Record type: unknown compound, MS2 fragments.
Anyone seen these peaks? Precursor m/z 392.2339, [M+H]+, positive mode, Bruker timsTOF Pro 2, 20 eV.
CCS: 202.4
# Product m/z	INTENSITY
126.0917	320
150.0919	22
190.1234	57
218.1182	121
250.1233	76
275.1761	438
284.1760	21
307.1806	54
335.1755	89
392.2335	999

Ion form [M+H]+; neutral M computed as 392.2339 - 1.0073 = 391.2266.
Against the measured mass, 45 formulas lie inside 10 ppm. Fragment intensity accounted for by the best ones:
C16H31ClFN7O +0.9 ppm, 88%
C24H29N3O2 +1.7 ppm, 100%
C14H27F2N9O2 +2.7 ppm, 90%
C17H26FN9O +5.6 ppm, 84%
Assigned: C24H29N3O2; ppm error +1.7; rings + double bonds 12.
Which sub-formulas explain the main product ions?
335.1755 C21H23N2O2+, loss of C3H7N
307.1806 C20H23N2O+, loss of C4H7NO
275.1761 C16H23N2O2+, loss of C8H7N
250.1233 C17H16NO+, loss of C7H14N2O
218.1182 C13H16NO2+, loss of C11H14N2
190.1234 C12H16NO+, loss of C12H14N2O
126.0917 C7H12NO+, loss of C17H18N2O
Substructures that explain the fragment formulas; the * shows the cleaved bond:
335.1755 *CCC(*)C(=O)NCC(c1ccc(OC)cc1)c1c[nH]c2ccccc12
275.1761 *C(CNC(=O)C1CCNC1CC)c1ccc(OC)cc1
250.1233 *CC(c1ccc(OC)cc1)c1c[nH]c2ccccc12
126.0917 *C(=O)C1CCNC1CC
Hit: 2-ethyl-N-[2-(1H-indol-3-yl)-2-(4-methoxyphenyl)ethyl]pyrrolidine-3-carboxamide, C24H29N3O2, CCC1NCCC1C(=O)NCC(c1ccc(OC)cc1)c1c[nH]c2ccccc12
